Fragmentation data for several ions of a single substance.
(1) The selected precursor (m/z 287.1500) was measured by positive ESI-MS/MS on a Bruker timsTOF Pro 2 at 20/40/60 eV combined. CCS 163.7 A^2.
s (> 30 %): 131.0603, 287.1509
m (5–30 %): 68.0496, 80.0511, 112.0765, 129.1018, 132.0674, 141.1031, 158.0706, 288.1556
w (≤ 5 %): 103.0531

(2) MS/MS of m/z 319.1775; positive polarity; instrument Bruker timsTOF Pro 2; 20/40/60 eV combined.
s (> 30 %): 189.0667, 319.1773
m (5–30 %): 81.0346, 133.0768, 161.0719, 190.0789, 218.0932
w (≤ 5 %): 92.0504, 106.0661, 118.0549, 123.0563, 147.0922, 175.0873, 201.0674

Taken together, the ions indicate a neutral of 318.1689 from 287.1500 as [M+H-CH3OH]+, 318.1702 from 319.1775 as [M+H]+.
Molecular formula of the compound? C16H22N4O3
Write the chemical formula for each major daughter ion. from the [M+H]+ precursor, 218.0932 C11H12N3O2+; 189.0667 C10H9N2O2+; 161.0719 C9H9N2O+; 133.0768 C8H9N2+; 81.0346 C5H5O+
What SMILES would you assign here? COC1CCN(Cc2cn(C)nc2C(=O)NCc2ccoc2)C1
